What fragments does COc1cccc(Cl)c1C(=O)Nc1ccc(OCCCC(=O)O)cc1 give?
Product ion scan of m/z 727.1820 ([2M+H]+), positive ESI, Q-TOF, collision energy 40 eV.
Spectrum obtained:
strong (>30%): 346.0835 364.0937
medium (5-30%): 169.0046
weak (<5%): 171.0063
